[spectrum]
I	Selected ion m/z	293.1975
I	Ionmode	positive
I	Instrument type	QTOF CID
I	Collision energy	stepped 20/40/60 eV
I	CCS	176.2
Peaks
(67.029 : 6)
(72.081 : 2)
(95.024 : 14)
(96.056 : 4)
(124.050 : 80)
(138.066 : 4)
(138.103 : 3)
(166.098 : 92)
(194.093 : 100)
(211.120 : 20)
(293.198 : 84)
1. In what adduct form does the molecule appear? [M+H]+
2. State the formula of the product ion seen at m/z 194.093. C9H12N3O2+
3. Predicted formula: C15H24N4O2
4. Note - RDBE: 6
5. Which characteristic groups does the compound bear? amide, aniline nitrogen
6. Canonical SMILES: CCCN(CC(N)=O)c1cncc(OCC2CCCC2)n1
